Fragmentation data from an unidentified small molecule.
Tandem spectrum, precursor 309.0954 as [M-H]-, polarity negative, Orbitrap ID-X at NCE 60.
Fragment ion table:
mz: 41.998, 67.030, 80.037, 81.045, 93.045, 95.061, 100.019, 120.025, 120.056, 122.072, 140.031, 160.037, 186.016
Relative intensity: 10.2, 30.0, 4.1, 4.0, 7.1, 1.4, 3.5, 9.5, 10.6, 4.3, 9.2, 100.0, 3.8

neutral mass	310.1041
precursor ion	C14H12F3N4O-
fragments	160.037 C7H5F3N-, 120.056 C6H6N3-, 67.030 C3H3N2-
diagnostic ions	41.998 = cyanate
formula	C14H13F3N4O
rdbe	9
groups	urea; benzene ring; imidazole; trifluoromethyl
smiles	O=C(Nc1ccccc1C(F)(F)F)N1CCn2cncc2C1
